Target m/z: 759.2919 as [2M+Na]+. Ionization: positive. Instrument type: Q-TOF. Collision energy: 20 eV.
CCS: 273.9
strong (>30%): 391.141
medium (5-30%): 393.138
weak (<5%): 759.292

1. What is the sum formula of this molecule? C18H25ClN2O4
